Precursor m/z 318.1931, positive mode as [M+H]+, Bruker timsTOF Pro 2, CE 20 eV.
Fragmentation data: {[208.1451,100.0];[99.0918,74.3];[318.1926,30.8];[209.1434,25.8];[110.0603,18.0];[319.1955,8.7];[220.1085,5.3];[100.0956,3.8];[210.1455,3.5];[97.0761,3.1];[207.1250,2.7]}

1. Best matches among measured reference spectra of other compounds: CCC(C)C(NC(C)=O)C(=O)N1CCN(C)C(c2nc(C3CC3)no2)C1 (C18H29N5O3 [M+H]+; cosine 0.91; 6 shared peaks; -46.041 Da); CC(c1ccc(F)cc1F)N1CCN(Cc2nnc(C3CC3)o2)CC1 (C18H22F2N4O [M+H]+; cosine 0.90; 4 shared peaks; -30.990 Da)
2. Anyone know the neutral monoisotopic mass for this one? 317.1852
3. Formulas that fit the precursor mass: C16H23N5O2 (+2.0 ppm), C14H28N3O3P (-3.2 ppm), C15H27NO6 (+6.3 ppm), C11H21F2N9 (-9.4 ppm); 15 CHNOPSFCl formulas within 10 ppm
4. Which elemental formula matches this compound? C16H23N5O2
5. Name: 1-[(5-cyclopropyl-1,3,4-oxadiazol-2-yl)methyl]-4-[(3,5-dimethyl-1,2-oxazol-4-yl)methyl]piperazine
6. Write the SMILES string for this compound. Cc1noc(C)c1CN1CCN(Cc2nnc(C3CC3)o2)CC1
